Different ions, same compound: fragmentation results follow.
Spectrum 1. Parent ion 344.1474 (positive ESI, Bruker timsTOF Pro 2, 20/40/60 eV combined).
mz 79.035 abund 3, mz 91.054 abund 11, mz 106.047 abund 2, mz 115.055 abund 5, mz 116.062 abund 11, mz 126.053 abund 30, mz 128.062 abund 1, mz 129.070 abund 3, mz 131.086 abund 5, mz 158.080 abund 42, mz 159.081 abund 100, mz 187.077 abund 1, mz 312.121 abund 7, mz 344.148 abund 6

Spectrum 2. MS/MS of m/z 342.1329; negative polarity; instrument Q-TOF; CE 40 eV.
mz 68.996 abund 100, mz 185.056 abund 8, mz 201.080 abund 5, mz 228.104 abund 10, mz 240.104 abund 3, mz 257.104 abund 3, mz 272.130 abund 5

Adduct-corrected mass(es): 343.1401 from 344.1474 as [M+H]+; 343.1402 from 342.1329 as [M-H]-.
{"formula": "C17H20F3NO3", "fragments": "from the [M+H]+ precursor, 312.121 C16H17F3NO2+; 158.080 C5H11F3NO+; 126.053 C4H7F3N+; 116.062 C9H8+; 115.055 C9H7+", "smiles": "COCC(C)(NC(=O)Cc1coc2cc(C)c(C)cc12)C(F)(F)F"}
